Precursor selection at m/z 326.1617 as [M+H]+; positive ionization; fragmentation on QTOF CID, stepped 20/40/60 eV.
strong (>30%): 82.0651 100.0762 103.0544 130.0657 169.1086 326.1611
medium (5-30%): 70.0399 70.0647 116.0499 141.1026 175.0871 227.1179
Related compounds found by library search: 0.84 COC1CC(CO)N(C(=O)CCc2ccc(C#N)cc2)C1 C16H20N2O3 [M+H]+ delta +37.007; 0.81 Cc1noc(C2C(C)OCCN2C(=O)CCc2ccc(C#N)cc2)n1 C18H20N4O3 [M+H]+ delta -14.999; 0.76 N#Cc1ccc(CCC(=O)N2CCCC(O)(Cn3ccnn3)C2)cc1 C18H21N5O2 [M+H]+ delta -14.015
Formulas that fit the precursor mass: C12H22F3N5S (-1.2 ppm), C17H19N5O2 (+1.7 ppm), C14H25F2NO3S (+6.5 ppm), C14H23N5O2S (-8.7 ppm), C12H17F2N9 (-9.5 ppm); 31 CHNOPSFCl formulas within 10 ppm
Identify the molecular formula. C17H19N5O2
Which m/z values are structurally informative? 70.0647 = pyrrolinium (proline/pyrrolidine immonium)
Calculate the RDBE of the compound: 11
SMILES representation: N#Cc1ccc(CCC(=O)N2CCC(O)(Cn3ccnn3)C2)cc1
What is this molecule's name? 4-(3-{3-hydroxy-3-[(1H-1,2,3-triazol-1-yl)methyl]pyrrolidin-1-yl}-3-oxopropyl)benzonitrile
